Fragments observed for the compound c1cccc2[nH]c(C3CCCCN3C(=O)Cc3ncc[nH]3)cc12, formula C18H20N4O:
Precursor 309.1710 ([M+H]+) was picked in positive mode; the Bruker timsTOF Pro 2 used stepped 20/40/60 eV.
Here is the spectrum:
Peak m/z     rel. int.    assignment
--------------------------------------
109.040      1.00         C5H5N2O+
184.113      0.91         C13H14N+
309.172      0.81         C18H21N4O+
201.139      0.37         C13H17N2+
81.046       0.35         C4H5N2+
178.099      0.34         C9H12N3O+
156.081      0.30         C11H10N+
130.066      0.25         C9H8N+
143.074      0.21         C10H9N+
132.082      0.15         C9H10N+
129.071      0.14         C10H9+
168.082      0.13         C12H10N+
192.114      0.13         C10H14N3O+
169.088      0.10         C12H11N+
154.066      0.07         C11H8N+
128.063      0.07         C10H8+
182.097      0.06         C13H12N+
155.073      0.06         C11H9N+
84.081       0.06         C5H10N+
167.074      0.05         C12H9N+
Collision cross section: 169.4
